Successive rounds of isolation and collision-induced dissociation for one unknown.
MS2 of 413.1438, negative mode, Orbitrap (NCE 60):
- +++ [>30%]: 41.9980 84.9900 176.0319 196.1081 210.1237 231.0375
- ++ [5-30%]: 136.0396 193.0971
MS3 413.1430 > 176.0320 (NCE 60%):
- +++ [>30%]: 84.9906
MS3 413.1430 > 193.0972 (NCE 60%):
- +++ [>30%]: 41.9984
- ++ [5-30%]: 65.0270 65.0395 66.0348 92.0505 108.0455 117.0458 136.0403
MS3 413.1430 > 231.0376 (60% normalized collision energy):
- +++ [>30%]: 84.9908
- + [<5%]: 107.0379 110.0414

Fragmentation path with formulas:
C18H20F3N4O4- -(C8H7F3N2O2)-> C10H13N2O2-
Adduct: [M-H]-
Formula: C18H21F3N4O4
Smiles: CCN1CCC2(CC1)NC(=O)N(CC(=O)Nc1ccc(OC(F)(F)F)cc1)C2=O
